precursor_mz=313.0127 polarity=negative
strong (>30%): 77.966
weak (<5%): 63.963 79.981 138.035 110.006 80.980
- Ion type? [M-H]-
- Which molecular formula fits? C12H11FN2O3S2
- For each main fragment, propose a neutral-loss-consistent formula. 77.966 NO2S-; 63.963 O2S-
- Anyone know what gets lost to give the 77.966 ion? C12H10FNOS
- Identify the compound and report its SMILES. c1cc(C(=O)NCc2ccc(S(N)(=O)=O)s2)ccc1F
- Identified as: 4-fluoro-N-[(5-sulfamoylthiophen-2-yl)methyl]benzamide
- MS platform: Bruker timsTOF Pro 2
- CE: 60 eV
- Collision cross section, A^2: 177.2
